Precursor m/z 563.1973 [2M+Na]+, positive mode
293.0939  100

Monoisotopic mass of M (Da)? 270.1038
What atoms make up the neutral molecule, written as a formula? C12H18N2O3S
Which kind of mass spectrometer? Bruker timsTOF Pro 2
Energy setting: 20/40/60 eV combined
CCS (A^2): 233.1
